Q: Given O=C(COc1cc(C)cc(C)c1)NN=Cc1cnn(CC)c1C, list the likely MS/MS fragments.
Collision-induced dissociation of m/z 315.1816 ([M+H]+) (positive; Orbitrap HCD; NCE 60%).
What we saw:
| m/z | rel. int. |
|---|---|
| 95.0600 | 17 |
| 105.0695 | 23 |
| 108.0553 | 48 |
| 111.0913 | 37 |
| 122.0709 | 100 |
| 136.0867 | 38 |
| 163.0864 | 44 |
| 165.1134 | 59 |
